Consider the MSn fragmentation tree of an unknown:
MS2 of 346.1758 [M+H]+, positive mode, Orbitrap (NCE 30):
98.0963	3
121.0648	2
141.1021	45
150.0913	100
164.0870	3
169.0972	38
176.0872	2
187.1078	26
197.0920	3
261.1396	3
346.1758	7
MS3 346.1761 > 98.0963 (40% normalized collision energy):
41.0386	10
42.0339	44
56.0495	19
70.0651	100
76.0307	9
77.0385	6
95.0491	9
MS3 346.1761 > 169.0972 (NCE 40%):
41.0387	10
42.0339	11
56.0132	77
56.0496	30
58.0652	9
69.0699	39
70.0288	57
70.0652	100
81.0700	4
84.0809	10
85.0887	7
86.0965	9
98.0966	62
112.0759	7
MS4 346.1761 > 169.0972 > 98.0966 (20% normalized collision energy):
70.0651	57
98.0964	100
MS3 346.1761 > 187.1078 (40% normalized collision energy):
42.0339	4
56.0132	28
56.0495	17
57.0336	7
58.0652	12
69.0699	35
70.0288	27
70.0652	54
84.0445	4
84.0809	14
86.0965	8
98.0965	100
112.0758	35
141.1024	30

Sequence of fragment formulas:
C18H24N3O4+ -(C12H12N2O4)-> C6H12N+
C18H24N3O4+ -(C10H11NO2)-> C8H13N2O2+ -(C2HNO2)-> C6H12N+
Q: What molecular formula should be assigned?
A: C18H23N3O4
Q: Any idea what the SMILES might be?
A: CCC1(CC)NC(=O)N(CC(=O)N2CCc3ccc(O)cc3C2)C1=O
